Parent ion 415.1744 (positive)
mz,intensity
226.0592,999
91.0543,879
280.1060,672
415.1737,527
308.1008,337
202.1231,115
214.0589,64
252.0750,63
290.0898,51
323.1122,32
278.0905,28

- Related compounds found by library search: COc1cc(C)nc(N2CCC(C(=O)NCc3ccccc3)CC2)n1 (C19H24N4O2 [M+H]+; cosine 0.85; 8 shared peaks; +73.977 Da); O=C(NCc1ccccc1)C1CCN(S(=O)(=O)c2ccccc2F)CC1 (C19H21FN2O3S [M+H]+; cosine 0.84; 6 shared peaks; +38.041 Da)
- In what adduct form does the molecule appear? [M+H]+
- Formula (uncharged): C22H21F3N4O
- Output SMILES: O=C(NCc1ccccc1)C1CCN(c2nc(C(F)(F)F)nc3ccccc23)CC1
- Instrument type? Bruker timsTOF Pro 2
- Which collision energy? 40 eV
- Collision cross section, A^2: 189.5
